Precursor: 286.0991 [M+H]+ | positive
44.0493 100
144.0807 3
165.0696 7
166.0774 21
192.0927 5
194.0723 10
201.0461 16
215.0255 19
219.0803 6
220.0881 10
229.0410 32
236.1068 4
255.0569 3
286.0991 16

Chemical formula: C17H16ClNO. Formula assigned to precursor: C17H17ClNO+. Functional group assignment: tertiary amine, benzene ring, pyrrolidine, aryl chloride. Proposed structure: CN1CC2c3ccccc3Oc3ccc(Cl)cc3C2C1. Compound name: Asenapine. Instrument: Orbitrap ID-X. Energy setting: NCE 45%.
